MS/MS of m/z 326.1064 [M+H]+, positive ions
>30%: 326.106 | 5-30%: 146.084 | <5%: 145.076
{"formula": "C16H15N5OS", "smiles": "c1(C)occc1-c1nnc2sc(-c3cccc(N(C)C)c3)nn12", "instrument": "Orbitrap ID-X", "collision_energy": "NCE 20"}
